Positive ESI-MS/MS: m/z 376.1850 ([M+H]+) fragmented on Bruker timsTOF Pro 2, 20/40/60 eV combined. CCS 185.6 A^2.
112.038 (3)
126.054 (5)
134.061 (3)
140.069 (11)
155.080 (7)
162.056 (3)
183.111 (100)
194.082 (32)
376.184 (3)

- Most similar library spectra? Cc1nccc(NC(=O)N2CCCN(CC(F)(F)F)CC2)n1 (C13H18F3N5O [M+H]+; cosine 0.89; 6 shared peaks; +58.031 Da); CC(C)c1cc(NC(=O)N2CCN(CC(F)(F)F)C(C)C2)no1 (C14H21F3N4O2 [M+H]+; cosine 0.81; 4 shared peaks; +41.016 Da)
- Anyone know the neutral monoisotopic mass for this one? 375.1770
- Elemental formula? C17H24F3N3O3
- Fragment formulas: 194.082 C10H12NO3+, 183.111 C7H14F3N2+, 155.080 C5H10F3N2+, 140.069 C5H9F3N+, 126.054 C4H7F3N+
- Neutral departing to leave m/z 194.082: C7H13F3N2
- Elucidated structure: CCc1[nH]c(C(=O)N2CCCN(CC(F)(F)F)CC2)c(C)c1C(=O)OC
